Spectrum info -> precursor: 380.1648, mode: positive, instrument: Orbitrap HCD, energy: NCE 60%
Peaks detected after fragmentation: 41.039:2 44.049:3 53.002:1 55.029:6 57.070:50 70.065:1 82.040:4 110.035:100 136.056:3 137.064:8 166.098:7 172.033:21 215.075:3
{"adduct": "[M+H]+", "formula": "C18H23ClFN5O", "smiles": "c1(Cl)cc(F)ccc1N1CCN(C(=O)Nc2cnn(CC(C)C)c2)CC1"}
